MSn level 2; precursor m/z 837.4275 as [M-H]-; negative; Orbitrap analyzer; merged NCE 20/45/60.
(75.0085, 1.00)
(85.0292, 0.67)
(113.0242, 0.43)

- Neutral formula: C43H66O16
- What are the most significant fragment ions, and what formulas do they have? 113.0242 C5H5O3-, 85.0292 C4H5O2-, 75.0085 C2H3O3-
- Diagnostic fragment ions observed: 113.0242 = hexuronic-acid or hexose ring fragment
- Class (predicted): Lipids and lipid-like molecules > Prenol lipids > Terpene glycosides
- Which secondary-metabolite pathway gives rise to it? Terpenoids / Triterpenoids / Oleanane triterpenoids
- Compound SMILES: COC(=O)C1(C)CCC2(C(=O)OC3OC(CO)C(O)C(O)C3O)CCC3(C)C(=CCC4C5(C)CCC(OC6OC(C(=O)O)C(O)C(O)C6O)C(C)(C)C5CCC43C)C2C1
- Occurs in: Talinum fruticosum, Chenopodium quinoa
